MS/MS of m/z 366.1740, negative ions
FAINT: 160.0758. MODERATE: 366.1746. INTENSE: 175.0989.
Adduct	[M-H]-
Candidate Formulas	C20H22FN5O (+1.2 ppm), C22H25NO4 (+7.9 ppm), C18H32Cl2FNO (-8.8 ppm), C14H29N3O6S (+9.7 ppm); 49 CHNOPSFCl formulas within 10 ppm
Formula	C20H22FN5O
Fragments	175.0989 C9H11N4-
Smiles	CC(C)c1nnc2ccc(NC(=O)NC3CC(c4cccc(F)c4)C3)cn12
Instrument	Bruker timsTOF Pro 2
Collision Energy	20/40/60 eV combined
Ccs	201.9
